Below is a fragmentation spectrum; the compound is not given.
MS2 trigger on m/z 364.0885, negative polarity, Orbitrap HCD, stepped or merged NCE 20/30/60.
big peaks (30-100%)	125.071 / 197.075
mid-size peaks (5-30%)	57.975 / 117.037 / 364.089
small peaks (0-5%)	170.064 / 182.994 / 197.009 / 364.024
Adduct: [M-H]-
Formula: C17H20ClN3O2S
Smiles: Cc1ccc(NC(=O)Cc2csc(NC(=O)C(C)(C)C)n2)cc1Cl
